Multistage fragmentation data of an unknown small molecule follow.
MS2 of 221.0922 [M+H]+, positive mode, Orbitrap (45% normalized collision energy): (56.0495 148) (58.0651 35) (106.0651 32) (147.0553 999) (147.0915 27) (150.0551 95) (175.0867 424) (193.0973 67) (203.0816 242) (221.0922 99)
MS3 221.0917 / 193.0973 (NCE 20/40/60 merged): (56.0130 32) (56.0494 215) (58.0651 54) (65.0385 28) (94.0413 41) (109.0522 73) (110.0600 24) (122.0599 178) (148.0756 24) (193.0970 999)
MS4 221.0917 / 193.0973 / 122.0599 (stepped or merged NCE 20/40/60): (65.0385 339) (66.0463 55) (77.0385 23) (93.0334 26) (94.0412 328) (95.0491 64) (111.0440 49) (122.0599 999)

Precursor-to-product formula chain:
C11H13N2O3+, minus CO gives C10H13N2O2+, minus C3H5NO gives C7H8NO+
- Anyone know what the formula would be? C11H12N2O3
- Assigned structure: O=C(O)c1cccc(N2CCCNC2=O)c1
